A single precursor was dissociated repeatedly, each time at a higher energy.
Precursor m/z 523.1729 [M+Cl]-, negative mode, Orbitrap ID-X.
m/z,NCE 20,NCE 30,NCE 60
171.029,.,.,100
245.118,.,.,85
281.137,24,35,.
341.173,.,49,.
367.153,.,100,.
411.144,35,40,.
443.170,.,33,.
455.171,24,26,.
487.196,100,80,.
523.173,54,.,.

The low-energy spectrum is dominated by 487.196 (C26H31O9-), the high-energy spectrum by 171.029 (C7H7O5-).
{"fragments": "487.196 C26H31O9-, 455.171 C25H27O8-, 443.170 C24H27O8-, 281.137 C15H21O5-, 245.118 C15H17O3-, 171.029 C7H7O5-", "formula": "C26H32O9", "class": "Steroid lactones", "smiles": "C=C1CC2C3(C)C(=C(O)C(=O)C2(C)C2(C(=O)OC)C(=O)C(C)OC(=O)C12C)C(C)(C)C(=O)CC3O"}
